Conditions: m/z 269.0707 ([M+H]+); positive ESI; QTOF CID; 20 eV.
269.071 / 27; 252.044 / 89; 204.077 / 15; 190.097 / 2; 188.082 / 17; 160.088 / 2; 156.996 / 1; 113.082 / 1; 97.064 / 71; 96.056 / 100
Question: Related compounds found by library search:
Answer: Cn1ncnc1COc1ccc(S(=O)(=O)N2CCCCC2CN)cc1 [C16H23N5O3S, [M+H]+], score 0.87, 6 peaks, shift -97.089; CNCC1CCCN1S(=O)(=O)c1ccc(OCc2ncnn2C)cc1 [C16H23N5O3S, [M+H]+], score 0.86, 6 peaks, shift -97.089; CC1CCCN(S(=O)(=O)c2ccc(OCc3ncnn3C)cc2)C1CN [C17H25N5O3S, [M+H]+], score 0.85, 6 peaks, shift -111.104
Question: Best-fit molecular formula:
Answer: C10H12N4O3S
Question: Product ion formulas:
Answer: 252.044 C10H10N3O3S+, 188.082 C10H10N3O+, 96.056 C4H6N3+
Question: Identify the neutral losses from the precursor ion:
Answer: H3N (ammonia) to 252.044
Question: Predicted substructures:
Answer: sulfonamide; benzene ring
Question: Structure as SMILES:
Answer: Cn1ncnc1COc1ccc(S(N)(=O)=O)cc1
